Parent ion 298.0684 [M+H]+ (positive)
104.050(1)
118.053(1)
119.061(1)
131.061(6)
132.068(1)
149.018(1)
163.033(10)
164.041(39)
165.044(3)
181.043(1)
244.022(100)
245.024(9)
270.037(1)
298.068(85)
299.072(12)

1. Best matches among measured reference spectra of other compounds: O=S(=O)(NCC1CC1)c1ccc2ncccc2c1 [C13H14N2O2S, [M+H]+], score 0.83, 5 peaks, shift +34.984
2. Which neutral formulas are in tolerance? C12H15N3O2S2 (+1.9 ppm), C11H11N3O7 (+4.8 ppm), C6H11F4N3O6 (+9.2 ppm); 52 CHNOPSFCl formulas within 10 ppm
3. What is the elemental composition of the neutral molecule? C12H15N3O2S2
4. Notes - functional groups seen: sulfonamide; thioether; benzene ring; imidazole
5. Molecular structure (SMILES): Cn1c(SCC2CC2)nc2cc(S(N)(=O)=O)ccc21
6. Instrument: Bruker timsTOF Pro 2
7. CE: 20/40/60 eV combined
8. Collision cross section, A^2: 169.9
